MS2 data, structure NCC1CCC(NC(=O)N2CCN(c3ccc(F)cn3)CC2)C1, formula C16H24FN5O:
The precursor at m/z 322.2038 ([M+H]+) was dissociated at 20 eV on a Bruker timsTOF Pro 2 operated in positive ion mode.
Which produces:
139.0673:6[C7H8FN2+] 141.1026:12[C7H13N2O+] 182.1095:100[C9H13FN3+]
Collision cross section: 182.4
